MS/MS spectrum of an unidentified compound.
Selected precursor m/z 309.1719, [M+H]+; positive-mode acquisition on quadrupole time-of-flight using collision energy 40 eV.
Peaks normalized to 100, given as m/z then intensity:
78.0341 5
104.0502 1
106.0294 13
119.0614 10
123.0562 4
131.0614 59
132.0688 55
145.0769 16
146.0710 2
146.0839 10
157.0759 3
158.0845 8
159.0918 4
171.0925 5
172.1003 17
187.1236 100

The [M+H]+ assignment implies a neutral mass of 309.1719 - 1.0073 = 308.1646 Da.
Accurate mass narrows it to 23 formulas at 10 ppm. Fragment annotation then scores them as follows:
C15H21FN4O2 -0.7 ppm, 100%
C18H20N4O +3.0 ppm, 100%
C15H24N4OS -8.0 ppm, 100%
Result: C18H20N4O (+3.0 ppm, RDBE 11). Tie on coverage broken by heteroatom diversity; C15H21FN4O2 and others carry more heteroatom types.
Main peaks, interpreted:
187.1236 C12H15N2+, loss of C6H6N2O
172.1003 C11H12N2+, loss of C7H9N2O
145.0769 C9H9N2+, loss of C9H12N2O
132.0688 C8H8N2+, loss of C10H13N2O
131.0614 C8H7N2+, loss of C10H14N2O
119.0614 C7H7N2+, loss of C11H14N2O
106.0294 C6H4NO+, loss of C12H17N3
The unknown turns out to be N-[1-(1H-1,3-benzodiazol-2-yl)-2-methylbutyl]pyridine-4-carboxamide; its formula is C18H20N4O and its SMILES is CCC(C)C(NC(=O)c1ccncc1)c1nc2ccccc2[nH]1.
